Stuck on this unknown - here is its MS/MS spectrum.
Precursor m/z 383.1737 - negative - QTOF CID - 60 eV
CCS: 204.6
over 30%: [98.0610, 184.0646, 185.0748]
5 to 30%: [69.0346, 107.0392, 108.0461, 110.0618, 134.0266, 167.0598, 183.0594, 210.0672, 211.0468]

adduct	[M-H]-
formula	C20H24N4O4
smiles	C1CC(CNC(=O)c2cccnc2Nc2ccccc2OC)(C(N)=O)CCO1
name	N-[(4-carbamoyloxan-4-yl)methyl]-2-[(2-methoxyphenyl)amino]pyridine-3-carboxamide
